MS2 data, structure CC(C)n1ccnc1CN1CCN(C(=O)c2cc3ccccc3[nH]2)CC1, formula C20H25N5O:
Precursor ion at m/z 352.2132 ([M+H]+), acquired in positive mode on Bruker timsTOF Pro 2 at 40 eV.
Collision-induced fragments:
266.1294 [5]
242.1293 [18] C14H16N3O+
224.0824 [14]
209.1770 [2] C11H21N4+
196.0879 [6] C12H10N3+
187.0878 [4] C11H11N2O+
144.0454 [47] C9H6NO+
130.0661 [3]
123.0923 [100] C7H11N2+
99.0921 [24] C5H11N2+
81.0454 [94] C4H5N2+
